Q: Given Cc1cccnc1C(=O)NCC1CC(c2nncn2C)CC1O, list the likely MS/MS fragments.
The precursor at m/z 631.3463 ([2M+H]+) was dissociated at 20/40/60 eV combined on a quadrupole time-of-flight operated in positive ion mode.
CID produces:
peak_mz	Relative intensity [%]
120.045	3
162.104	28
197.109	3
298.168	31
316.177	100
